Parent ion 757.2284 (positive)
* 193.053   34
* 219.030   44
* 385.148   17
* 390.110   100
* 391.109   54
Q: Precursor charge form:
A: [2M+Na]+
Q: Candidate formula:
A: C18H22ClNO5
Q: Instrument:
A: Bruker timsTOF Pro 2
Q: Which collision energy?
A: 60 eV
Q: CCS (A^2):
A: 258.1
